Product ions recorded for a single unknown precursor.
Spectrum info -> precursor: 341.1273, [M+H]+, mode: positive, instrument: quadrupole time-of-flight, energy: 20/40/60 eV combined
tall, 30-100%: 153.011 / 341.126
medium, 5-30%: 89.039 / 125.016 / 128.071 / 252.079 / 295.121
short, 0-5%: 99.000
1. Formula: C16H21ClN2O4
2. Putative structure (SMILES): c1(C)ccc(C(=O)N2CCOC(CN(C)CC(=O)O)C2)c(Cl)c1
3. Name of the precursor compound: 2-({[4-(2-chloro-4-methylbenzoyl)morpholin-2-yl]methyl}(methyl)amino)acetic acid
